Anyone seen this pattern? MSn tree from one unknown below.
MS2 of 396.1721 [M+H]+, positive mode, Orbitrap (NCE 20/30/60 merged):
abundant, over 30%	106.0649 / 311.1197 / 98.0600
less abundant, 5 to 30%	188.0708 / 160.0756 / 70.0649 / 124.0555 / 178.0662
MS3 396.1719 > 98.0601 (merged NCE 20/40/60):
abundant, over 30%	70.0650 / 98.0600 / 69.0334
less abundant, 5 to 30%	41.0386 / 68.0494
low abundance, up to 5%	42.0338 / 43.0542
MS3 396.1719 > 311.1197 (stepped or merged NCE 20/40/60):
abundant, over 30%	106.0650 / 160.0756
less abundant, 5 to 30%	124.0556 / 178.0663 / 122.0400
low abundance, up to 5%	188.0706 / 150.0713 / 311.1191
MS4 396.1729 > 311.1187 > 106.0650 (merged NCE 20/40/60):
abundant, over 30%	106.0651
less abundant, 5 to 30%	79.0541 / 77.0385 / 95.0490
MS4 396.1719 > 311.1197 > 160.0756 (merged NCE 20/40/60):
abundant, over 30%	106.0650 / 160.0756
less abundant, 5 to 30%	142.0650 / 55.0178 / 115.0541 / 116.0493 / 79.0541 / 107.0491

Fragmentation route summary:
C22H23FN3O3+ -(C17H15FN2O2)-> C5H8NO+
C22H23FN3O3+ -(C4H7NO)-> C18H16FN2O2+ -(C11H8FNO2)-> C7H8N+
C22H23FN3O3+ -(C4H7NO)-> C18H16FN2O2+ -(C8H6FNO)-> C10H10NO+
Formula	C22H22FN3O3
Smiles	O=C(Nc1ccc(CN2CCCC2=O)cc1)C1CC(=O)N(c2ccccc2F)C1
